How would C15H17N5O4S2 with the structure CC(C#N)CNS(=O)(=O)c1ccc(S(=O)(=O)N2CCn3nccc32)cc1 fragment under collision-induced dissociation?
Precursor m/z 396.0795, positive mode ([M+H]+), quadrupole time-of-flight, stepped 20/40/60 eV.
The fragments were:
(396.080 999), (108.056 882), (109.063 481), (82.053 212), (81.045 147)
